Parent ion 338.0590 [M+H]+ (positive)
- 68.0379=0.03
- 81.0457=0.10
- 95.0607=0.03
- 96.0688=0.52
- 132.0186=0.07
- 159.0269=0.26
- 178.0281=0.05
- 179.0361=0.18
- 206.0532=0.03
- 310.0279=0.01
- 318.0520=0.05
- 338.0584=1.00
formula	C12H11F4N3O2S
name	1-ethyl-N-[4-fluoro-2-(trifluoromethyl)phenyl]-1H-pyrazole-4-sulfonamide
smiles	CCn1cc(S(=O)(=O)Nc2ccc(F)cc2C(F)(F)F)cn1
instrument	Bruker timsTOF Pro 2
collision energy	20/40/60 eV combined
ccs	167.4
